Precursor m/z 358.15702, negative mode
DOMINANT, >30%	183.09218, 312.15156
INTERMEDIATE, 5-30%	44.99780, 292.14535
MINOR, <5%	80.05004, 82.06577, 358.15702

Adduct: [M+HCOO]-
Candidate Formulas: C11H28N3O3PS (-0.3 ppm), C18H20FN3O (-0.7 ppm), C21H19N3 (+2.9 ppm); 14 CHNOPSFCl formulas within 5 ppm
Formula: C18H20FN3O
Fragments: 312.15156 C18H19FN3O-, 292.14535 C18H18N3O-, 183.09218 C12H11N2-
Smiles: C(=O)(Nc1ccc(-c2ccncc2)c(C)c1)NC1CC(C)(F)C1
Instrument: Orbitrap ID-X
Collision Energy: stepped or merged NCE 15/20/60
